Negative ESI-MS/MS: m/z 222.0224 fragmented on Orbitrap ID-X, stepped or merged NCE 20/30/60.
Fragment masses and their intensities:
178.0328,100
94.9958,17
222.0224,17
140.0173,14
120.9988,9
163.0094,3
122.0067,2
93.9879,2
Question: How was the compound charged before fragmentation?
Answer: [M-H]-
Question: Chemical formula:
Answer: C10H9NO3S
Question: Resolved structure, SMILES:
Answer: CC1Sc2ccc(C(=O)O)cc2NC1=O
